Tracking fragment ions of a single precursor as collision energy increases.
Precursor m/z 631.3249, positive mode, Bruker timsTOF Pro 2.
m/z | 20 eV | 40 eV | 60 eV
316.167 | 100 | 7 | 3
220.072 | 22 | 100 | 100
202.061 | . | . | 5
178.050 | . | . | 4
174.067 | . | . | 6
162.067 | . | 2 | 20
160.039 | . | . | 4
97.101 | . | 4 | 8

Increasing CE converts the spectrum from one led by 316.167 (C17H22N3O3+) to one led by 220.072 (C10H10N3O3+).
Ion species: [2M+H]+
Key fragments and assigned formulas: 316.167 C17H22N3O3+; 220.072 C10H10N3O3+; 162.067 C8H8N3O+
Molecular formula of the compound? C17H21N3O3
Structure, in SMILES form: CC1CCCC(OCC(=O)Nc2cccc(-c3nnco3)c2)C1
